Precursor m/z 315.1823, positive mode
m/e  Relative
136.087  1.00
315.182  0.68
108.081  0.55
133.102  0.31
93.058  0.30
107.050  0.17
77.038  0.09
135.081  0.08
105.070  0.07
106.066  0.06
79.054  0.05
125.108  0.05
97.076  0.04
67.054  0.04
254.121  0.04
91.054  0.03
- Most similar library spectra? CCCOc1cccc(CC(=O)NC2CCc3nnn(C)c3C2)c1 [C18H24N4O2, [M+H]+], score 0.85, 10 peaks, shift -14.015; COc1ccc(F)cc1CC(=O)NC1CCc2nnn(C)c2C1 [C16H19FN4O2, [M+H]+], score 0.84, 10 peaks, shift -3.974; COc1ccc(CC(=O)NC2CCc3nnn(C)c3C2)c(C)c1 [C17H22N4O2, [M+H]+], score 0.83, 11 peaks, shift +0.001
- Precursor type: [M+H]+
- Neutral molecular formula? C17H22N4O2
- Fragment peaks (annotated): 136.087 C7H10N3+, 108.081 C7H10N+, 93.058 C6H7N+
- Sum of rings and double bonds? 9
- Translate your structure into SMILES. CCOc1ccc(CC(=O)NC2CCc3nnn(C)c3C2)cc1
- Instrument: Bruker timsTOF Pro 2
- CE: stepped 20/40/60 eV
- Collision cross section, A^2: 175.7
